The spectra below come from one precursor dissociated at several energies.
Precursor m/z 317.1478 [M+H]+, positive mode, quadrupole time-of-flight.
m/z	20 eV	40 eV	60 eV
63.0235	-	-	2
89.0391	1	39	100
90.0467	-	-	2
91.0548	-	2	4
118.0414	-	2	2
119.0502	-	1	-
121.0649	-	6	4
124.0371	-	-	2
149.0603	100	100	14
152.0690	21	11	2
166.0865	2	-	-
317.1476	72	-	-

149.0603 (C9H9O2+) is most intense at low collision energy but is overtaken by 89.0391 (C7H5+) at high collision energy.
1. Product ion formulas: 152.0690 C6H9F3N+; 149.0603 C9H9O2+; 89.0391 C7H5+
2. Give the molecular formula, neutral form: C15H19F3N2O2
3. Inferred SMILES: COCc1ccc(C(=O)N2CC(N)CCC2C(F)(F)F)cc1
